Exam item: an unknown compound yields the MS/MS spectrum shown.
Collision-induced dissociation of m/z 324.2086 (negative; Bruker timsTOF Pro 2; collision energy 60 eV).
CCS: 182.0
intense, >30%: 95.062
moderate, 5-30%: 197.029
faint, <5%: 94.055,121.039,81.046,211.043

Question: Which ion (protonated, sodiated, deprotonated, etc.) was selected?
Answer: [M-H]-
Question: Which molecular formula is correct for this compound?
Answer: C20H27N3O
Question: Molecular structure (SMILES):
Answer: Cc1cc(CC(=O)NCC2(c3ccccc3)CCCCCC2)n[nH]1
